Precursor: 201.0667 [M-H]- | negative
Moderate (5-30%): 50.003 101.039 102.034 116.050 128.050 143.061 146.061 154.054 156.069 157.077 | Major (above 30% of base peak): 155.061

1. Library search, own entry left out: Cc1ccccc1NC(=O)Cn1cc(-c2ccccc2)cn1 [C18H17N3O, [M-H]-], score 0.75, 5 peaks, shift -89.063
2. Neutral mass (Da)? 202.0742
3. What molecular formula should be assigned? C11H10N2O2
4. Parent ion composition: C11H9N2O2-
5. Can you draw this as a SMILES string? O=C(O)Cn1cncc1-c1ccccc1
6. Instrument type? Orbitrap ID-X
7. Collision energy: NCE 60%
